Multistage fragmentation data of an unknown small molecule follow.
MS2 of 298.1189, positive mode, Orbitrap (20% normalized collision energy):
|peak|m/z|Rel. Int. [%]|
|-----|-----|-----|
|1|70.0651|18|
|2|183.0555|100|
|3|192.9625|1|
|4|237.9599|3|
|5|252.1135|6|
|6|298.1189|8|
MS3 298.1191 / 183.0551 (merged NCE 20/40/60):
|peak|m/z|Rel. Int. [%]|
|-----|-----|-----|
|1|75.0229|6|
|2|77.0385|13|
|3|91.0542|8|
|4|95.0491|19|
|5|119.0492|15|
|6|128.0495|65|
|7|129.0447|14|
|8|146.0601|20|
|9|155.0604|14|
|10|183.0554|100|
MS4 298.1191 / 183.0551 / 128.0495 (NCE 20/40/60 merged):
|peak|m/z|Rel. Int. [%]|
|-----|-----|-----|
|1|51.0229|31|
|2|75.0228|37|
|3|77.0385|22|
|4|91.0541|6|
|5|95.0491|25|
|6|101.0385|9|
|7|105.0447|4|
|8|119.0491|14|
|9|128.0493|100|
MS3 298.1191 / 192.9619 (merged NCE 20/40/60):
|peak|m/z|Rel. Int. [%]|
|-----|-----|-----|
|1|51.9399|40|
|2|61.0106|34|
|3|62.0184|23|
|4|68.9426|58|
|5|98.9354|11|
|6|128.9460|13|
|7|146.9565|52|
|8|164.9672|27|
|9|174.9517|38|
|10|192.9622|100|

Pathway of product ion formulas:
C16H16N3O3+, minus C5H9NO2 gives C11H7N2O+, minus C2HNO gives C9H6N+
ADDUCT	[M+H]+
FORMULA	C16H15N3O3
SMILES	O=C(O)C1CCCN1C(=O)c1ccc(-c2cncnc2)cc1
